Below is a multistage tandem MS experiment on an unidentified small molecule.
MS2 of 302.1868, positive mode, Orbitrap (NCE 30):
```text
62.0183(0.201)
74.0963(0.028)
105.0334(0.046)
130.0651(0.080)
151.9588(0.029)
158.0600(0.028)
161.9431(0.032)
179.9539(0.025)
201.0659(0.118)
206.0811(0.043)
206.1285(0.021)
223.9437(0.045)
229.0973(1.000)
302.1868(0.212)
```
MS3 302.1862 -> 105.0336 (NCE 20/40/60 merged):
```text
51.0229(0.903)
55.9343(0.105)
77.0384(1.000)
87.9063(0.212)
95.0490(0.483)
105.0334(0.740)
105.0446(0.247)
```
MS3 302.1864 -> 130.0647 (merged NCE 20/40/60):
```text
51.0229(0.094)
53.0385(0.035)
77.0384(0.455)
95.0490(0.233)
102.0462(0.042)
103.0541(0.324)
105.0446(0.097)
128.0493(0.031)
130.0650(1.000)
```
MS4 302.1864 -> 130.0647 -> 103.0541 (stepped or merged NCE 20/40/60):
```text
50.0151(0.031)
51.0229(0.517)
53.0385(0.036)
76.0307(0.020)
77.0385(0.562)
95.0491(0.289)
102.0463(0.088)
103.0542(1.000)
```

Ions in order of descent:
C17H24N3O2+ -(C8H16N2O2)-> C9H8N+ -(CHN)-> C8H7+
Adduct: [M+H]+
Formula: C17H23N3O2
Smiles: CCN(CC)CCCNC(=O)c1cc(-c2ccccc2)on1
